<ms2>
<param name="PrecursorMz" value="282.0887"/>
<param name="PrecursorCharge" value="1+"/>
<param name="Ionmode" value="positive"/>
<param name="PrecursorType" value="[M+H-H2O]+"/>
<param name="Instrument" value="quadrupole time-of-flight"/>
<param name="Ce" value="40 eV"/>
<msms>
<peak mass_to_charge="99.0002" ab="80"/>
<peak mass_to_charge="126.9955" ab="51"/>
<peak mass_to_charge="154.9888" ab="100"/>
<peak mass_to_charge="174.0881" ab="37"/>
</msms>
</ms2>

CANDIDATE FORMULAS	C14H18ClNO4 (-1.5 ppm), C7H18ClN7O2S (-3.8 ppm), C10H14ClN7O2 (+7.5 ppm), C12H14F5NO2 (-8.3 ppm); 40 CHNOPSFCl formulas within 10 ppm
FORMULA	C14H18ClNO4
FRAGMENTS	154.9888 C7H4ClO2+, 126.9955 C6H4ClO+, 99.0002 C5H4Cl+
SMILES	CCOC1CC(O)(CNC(=O)c2ccc(Cl)c(O)c2)C1
